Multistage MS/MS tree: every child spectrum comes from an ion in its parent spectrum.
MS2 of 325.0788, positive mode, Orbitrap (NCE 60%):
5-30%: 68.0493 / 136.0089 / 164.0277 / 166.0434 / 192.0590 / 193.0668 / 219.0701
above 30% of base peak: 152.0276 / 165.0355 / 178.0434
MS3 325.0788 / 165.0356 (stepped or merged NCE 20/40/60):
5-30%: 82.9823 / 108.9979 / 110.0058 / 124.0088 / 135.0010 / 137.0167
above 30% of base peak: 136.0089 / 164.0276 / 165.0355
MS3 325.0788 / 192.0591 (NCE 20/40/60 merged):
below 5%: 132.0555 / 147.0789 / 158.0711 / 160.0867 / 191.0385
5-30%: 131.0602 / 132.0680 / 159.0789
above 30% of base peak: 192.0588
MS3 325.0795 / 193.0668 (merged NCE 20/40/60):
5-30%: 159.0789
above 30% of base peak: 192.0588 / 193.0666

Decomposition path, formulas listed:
C13H17N4O2S2+, minus C6H10NO2S gives C7H7N3S+
C13H17N4O2S2+, minus C4H7NO2S gives C9H10N3S+
C13H17N4O2S2+, minus C4H6NO2S gives C9H11N3S+
ADDUCT: [M+H]+
FORMULA: C13H16N4O2S2
SMILES: O=S(=O)(C1CC1)N1CCN(c2ncnc3sccc23)CC1
